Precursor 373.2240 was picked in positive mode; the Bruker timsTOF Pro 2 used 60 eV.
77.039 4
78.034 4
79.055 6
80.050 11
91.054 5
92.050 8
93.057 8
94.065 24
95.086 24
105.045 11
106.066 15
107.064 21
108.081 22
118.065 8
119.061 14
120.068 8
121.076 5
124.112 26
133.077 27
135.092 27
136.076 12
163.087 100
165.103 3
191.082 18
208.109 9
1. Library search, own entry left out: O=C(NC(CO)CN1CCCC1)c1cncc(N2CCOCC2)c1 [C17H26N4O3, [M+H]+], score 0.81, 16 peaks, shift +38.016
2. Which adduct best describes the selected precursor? [M+H]+
3. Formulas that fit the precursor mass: C11H30FN8O3P (+1.3 ppm), C20H28N4O3 (+1.6 ppm), C14H30F2N4O5 (-4.6 ppm), C18H25FN8 (-5.1 ppm), C25H28N2O (-9.2 ppm); 48 CHNOPSFCl formulas within 10 ppm
4. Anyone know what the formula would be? C20H28N4O3
5. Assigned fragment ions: 163.087 C9H11N2O+; 135.092 C8H11N2+; 133.077 C8H9N2+; 124.112 C8H14N+; 95.086 C7H11+
6. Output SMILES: CC(=O)N1CC2CCCC(NC(=O)c3cncc(N4CCOCC4)c3)C2C1
